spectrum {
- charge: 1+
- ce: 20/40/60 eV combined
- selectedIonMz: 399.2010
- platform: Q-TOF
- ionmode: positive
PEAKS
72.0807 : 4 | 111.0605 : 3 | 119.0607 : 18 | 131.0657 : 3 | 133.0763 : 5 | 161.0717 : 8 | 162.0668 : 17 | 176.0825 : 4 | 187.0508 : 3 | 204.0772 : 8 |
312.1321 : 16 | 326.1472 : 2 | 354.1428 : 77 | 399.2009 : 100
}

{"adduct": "[M+H]+", "formula": "C19H25F3N4O2", "smiles": "C1(NC(=O)c2ccc3[nH]c(=O)n(CCN(C)C)c3c2)CCC(C(F)(F)F)CC1"}
